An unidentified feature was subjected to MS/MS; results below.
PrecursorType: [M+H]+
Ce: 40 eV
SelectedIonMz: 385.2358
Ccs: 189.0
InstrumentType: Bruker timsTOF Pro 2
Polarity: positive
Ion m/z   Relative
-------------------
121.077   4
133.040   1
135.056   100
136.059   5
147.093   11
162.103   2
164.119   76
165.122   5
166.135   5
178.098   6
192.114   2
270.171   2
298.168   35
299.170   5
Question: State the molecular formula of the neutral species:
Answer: C20H28N6O2
Question: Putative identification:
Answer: 4-{[5-(1-{1H,4H,5H,6H-cyclopenta[c]pyrazole-3-carbonyl}piperidin-3-yl)-1H-pyrazol-4-yl]methyl}morpholine
Question: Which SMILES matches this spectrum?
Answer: O=C(c1n[nH]c2c1CCC2)N1CCCC(c2[nH]ncc2CN2CCOCC2)C1
